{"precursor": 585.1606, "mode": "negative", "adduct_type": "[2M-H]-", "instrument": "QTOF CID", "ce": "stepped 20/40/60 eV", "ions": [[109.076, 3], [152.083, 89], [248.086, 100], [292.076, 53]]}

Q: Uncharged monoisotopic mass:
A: 293.0834
Q: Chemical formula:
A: C13H15N3O3S
Q: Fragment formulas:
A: 292.076 C13H14N3O3S-, 152.083 C7H10N3O-, 109.076 C6H9N2-
Q: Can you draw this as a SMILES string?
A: CCCc1cc(C(=O)NCc2ccc(C(=O)O)s2)[nH]n1
